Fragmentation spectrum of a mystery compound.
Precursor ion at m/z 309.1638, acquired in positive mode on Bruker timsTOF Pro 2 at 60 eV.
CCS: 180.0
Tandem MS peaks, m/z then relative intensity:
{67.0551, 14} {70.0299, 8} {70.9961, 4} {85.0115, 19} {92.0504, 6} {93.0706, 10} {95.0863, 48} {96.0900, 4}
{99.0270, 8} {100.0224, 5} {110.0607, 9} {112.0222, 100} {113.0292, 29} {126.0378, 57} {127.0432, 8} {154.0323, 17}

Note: [M+H]+ assumed; M = 309.1638 - 1.0073 = 308.1565 Da.
For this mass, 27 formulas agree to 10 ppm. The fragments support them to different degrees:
C13H25FN2O3S -1.5 ppm, 92%
C16H24N2O2S +2.2 ppm, 99%
C9H21FN8OS +7.2 ppm, 99%
Tied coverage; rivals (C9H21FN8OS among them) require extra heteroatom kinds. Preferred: C16H24N2O2S, +2.2 ppm, RDBE 6.
Formulas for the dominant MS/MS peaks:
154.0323 C7H8NOS+, loss of C9H17NO
126.0378 C6H8NS+, loss of C10H17NO2
112.0222 C5H6NS+, loss of C11H19NO2
110.0607 C6H8NO+, loss of C10H17NOS
95.0863 C7H11+, loss of C9H14N2O2S
93.0706 C7H9+, loss of C9H16N2O2S
92.0504 C6H6N+, loss of C10H19NO2S
70.0299 C3H4NO+, loss of C13H21NOS
67.0551 C5H7+, loss of C11H18N2O2S
These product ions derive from C(=O)(CCc1scnc1C)N1CCOC2(CCCCC2)C1, molecular formula C16H24N2O2S.
